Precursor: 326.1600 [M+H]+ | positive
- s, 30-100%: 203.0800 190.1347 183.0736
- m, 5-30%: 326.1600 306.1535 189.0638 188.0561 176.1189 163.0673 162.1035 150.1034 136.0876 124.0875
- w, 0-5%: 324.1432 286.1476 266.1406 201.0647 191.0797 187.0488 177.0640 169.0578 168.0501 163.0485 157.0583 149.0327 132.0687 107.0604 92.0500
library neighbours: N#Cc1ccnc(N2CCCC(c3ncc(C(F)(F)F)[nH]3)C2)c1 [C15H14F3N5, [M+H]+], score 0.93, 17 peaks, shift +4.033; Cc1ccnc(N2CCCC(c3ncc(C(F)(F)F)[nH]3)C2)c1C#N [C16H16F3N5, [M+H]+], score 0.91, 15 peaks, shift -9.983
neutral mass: 325.1514
candidate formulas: C9H20F5N5O2 (-3.1 ppm), C11H24ClN5O4 (+3.2 ppm), C15H18F3N5 (+4.0 ppm); 29 CHNOPSFCl formulas within 10 ppm
formula: C15H18F3N5
fragments: 203.0800 C9H10F3N2+, 190.1347 C11H16N3+, 183.0736 C9H9F2N2+, 150.1034 C8H12N3+, 124.0875 C6H10N3+
smiles: Cc1cnc(N2CCCC(c3ncc(C(F)(F)F)[nH]3)C2)nc1C
instrument: Bruker timsTOF Pro 2
collision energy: 40 eV
